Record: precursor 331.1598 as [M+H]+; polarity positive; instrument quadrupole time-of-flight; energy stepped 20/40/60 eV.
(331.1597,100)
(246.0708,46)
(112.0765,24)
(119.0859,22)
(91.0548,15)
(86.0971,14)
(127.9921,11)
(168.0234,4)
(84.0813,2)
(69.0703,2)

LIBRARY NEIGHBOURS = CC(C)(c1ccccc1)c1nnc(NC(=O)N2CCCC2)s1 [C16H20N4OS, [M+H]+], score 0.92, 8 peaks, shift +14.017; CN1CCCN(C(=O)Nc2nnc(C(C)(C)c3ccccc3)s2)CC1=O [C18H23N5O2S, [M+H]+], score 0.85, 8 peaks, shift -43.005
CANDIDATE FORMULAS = C12H26O10 (-0.2 ppm), C17H22N4OS (+3.3 ppm), C16H21F3N2O2 (-9.1 ppm), C12H27ClN2O6 (-9.8 ppm), C11H27ClN4O3S (+9.9 ppm); 45 CHNOPSFCl formulas within 10 ppm
FORMULA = C17H22N4OS
SMILES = C1CCC(C)N1C(=O)Nc1nnc(C(C)(C)c2ccccc2)s1
